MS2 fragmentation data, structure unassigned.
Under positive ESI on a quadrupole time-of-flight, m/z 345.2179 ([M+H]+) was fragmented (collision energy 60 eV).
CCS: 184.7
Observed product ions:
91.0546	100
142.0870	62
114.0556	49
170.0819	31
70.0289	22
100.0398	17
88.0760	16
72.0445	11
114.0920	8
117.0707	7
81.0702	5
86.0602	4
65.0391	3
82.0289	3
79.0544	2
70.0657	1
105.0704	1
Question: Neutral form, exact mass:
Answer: 344.2100
Question: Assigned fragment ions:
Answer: 170.0819 C8H12NO3+, 142.0870 C7H12NO2+, 114.0556 C5H8NO2+, 91.0546 C7H7+, 70.0289 C3H4NO+
Question: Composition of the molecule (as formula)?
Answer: C20H28N2O3
Question: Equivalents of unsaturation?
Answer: 8
Question: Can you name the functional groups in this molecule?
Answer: amide; benzene ring; morpholine
Question: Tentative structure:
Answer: O=C(CCC(=O)N1CCOCC1)NC1CCCC1Cc1ccccc1
